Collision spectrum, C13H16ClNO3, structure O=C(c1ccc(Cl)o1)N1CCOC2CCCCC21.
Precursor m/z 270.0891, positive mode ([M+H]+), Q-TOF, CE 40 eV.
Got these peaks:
72.984 5
79.055 4
81.070 5
100.979 2
127.990 3
128.974 100
172.016 6
173.000 5
Ion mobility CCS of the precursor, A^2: 158.0
